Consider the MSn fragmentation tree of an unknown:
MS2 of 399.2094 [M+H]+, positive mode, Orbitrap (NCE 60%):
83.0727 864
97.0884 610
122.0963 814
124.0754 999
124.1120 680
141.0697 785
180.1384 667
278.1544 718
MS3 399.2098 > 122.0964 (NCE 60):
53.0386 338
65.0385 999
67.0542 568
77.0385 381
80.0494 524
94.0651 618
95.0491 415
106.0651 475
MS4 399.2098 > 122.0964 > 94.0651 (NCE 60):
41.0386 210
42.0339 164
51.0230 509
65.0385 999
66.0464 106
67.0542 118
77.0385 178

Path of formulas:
C23H31N2O2S+ -(C15H19NO2S)-> C8H12N+ -(C2H4)-> C6H8N+
Top-ranked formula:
C23H30N2O2S
Write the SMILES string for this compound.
c12ccccc1cc(CCCC(=O)N1CCCC13CCCS(=O)(=NC)C3)cc2
